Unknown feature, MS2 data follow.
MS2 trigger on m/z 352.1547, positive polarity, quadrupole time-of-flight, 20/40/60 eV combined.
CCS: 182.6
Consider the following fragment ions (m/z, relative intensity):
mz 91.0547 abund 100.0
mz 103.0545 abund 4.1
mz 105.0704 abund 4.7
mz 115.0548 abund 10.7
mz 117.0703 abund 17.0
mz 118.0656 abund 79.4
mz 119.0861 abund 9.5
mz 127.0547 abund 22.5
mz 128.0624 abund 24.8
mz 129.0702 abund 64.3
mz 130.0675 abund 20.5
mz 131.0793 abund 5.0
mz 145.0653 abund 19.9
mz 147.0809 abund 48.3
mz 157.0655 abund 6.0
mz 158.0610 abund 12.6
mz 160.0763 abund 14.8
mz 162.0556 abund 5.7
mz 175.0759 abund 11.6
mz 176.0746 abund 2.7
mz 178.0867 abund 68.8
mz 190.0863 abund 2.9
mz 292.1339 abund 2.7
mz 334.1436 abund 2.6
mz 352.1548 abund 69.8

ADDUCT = [M+H]+
FORMULA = C21H21NO4
SMILES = O=C(O)CC1CN(C(=O)C2COCC2c2ccccc2)c2ccccc21
